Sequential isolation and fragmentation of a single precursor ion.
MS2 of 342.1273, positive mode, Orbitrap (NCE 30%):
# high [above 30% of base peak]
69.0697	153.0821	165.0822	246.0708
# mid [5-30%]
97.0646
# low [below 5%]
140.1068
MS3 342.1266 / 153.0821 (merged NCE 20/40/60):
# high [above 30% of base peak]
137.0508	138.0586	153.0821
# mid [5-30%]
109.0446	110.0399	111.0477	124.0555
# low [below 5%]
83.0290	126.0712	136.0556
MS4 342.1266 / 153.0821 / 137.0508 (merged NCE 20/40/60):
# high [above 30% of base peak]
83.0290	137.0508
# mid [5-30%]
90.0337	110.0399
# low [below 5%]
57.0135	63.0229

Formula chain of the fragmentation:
C15H21FN3O3S+, minus C7H11NO3S gives C8H10FN2+, minus CH4 gives C7H6FN2+
1. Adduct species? [M+H]+
2. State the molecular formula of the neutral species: C15H20FN3O3S
3. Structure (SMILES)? CN1c2ccc(F)cc2N(CCNC(=O)C2CCCC2)S1(=O)=O
